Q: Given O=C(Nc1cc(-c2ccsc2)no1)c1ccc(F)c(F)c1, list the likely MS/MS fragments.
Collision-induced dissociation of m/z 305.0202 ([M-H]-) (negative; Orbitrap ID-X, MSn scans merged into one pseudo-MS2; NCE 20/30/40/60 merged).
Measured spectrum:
| m/z | RelativeIntensity | Annotation |
| ----- | ----- | ----- |
| 41.9980 | 7 | CNO- |
| 50.0033 | 4 | C3N- |
| 72.9925 | 7 |  |
| 74.0033 | 9 |  |
| 93.0141 | 2 | C6H2F- |
| 98.0033 | 9 |  |
| 100.0188 | 27 |  |
| 113.0202 | 4 | C6H3F2- |
| 118.0094 | 8 | C7HFN- |
| 120.0248 | 17 | C7H3FN- |
| 138.0153 | 13 | C7H2F2N- |
| 148.0195 | 2 |  |
| 152.0308 | 4 |  |
| 176.0141 | 2 |  |
| 196.0202 | 74 |  |
| 305.0181 | 100 | C14H7F2N2O2S- |
